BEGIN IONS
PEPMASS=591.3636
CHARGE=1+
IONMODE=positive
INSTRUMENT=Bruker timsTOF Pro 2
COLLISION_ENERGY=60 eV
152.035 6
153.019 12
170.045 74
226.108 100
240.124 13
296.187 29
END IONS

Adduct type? [2M+H]+
Determine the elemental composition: C16H25NO4
Give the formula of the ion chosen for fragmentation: C32H51N2O8+
Assign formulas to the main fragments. 296.187 C16H26NO4+; 240.124 C12H18NO4+; 226.108 C11H16NO4+; 170.045 C7H8NO4+; 153.019 C7H5O4+; 152.035 C7H6NO3+
SMILES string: Cc1cc(C(=O)N(CC(C)C)CC(C)(C)C)oc1C(=O)O
So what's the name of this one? 5-[(2,2-dimethylpropyl)(2-methylpropyl)carbamoyl]-3-methylfuran-2-carboxylic acid
